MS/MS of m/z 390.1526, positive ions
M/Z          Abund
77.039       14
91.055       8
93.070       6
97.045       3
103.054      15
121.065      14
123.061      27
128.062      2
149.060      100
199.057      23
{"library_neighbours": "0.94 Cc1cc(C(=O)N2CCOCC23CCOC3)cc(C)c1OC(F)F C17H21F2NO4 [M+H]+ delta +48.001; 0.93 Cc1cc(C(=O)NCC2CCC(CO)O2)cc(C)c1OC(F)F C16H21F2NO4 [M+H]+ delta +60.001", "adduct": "[M+H]+", "formula": "C21H21F2NO4", "fragments": "199.057 C10H9F2O2+, 149.060 C9H9O2+, 123.061 C8H8F+, 121.065 C8H9O+, 103.054 C8H7+, 91.055 C7H7+", "groups": "carboxylic acid, amide, benzene ring, pyrrolidine", "smiles": "Cc1cc(C(=O)N2CC(C(=O)O)C(c3ccccc3)C2)cc(C)c1OC(F)F", "name": "rac-(3R,4S)-1-[4-(difluoromethoxy)-3,5-dimethylbenzoyl]-4-phenylpyrrolidine-3-carboxylic acid", "instrument": "Bruker timsTOF Pro 2", "collision_energy": "60 eV", "ccs": "193.9"}
